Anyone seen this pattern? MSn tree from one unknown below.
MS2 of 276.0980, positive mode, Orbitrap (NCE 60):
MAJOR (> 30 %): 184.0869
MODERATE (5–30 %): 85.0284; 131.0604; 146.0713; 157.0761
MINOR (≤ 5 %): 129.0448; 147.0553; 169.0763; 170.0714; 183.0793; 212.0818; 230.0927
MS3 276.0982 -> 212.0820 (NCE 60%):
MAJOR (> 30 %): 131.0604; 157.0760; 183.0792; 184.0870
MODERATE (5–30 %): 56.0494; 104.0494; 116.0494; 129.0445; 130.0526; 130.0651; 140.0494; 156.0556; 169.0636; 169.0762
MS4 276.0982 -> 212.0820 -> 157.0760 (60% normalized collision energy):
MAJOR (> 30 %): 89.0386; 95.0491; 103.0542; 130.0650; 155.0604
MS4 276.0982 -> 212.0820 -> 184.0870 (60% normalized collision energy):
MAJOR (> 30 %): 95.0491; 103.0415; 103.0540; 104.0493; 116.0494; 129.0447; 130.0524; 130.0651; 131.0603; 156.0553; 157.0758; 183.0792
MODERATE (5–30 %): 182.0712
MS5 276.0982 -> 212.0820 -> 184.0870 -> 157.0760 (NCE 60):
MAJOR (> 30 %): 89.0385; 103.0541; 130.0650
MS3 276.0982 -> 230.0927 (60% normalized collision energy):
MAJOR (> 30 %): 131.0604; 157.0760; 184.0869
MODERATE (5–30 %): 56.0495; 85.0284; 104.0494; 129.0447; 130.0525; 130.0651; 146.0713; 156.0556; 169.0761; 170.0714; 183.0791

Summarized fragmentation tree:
C13H14N3O4+ -(CH4O3)-> C12H10N3O+ -(C2HNO)-> C10H9N2+
C13H14N3O4+ -(CH4O3)-> C12H10N3O+ -(CO)-> C11H10N3+ -(CHN)-> C10H9N2+
C13H14N3O4+ -(CH2O2)-> C12H12N3O2+
Adduct	[M+H]+
Formula	C13H13N3O4
Smiles	O=C(O)CCC(Nc1ncnc2ccccc12)C(=O)O
